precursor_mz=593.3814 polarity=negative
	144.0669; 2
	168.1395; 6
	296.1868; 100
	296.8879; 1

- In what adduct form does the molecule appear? [2M-H]-
- What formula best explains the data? C16H27NO4
- What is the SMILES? CC1(C)CCC(CC(=O)N2CCC(O)(C(=O)O)CC2)CC1
- Which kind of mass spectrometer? Bruker timsTOF Pro 2
- Collision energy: 20/40/60 eV combined
- CCS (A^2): 257.2
